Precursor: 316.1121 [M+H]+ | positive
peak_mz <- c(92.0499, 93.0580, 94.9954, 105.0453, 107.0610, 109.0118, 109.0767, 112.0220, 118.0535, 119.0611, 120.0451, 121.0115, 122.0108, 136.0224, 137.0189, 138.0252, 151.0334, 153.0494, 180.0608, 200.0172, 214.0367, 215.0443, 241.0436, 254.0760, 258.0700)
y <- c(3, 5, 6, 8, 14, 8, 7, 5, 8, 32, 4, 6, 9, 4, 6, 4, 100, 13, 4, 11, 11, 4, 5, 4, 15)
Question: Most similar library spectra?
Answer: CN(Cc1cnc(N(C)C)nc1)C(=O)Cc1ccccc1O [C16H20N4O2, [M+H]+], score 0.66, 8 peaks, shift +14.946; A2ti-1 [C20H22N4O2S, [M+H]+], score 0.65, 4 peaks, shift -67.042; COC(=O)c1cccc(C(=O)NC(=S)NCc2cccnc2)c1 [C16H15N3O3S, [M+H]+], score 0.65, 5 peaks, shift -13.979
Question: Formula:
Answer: C16H17N3O2S
Question: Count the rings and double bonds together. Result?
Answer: 10
Question: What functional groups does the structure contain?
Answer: methoxy, benzene ring, pyrazole, thiazole
Question: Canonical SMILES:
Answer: COc1cccc(-c2nc(-c3cn(C)nc3C)cs2)c1OC
Question: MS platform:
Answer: Bruker timsTOF Pro 2
Question: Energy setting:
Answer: 60 eV
Question: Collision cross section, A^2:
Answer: 170.7
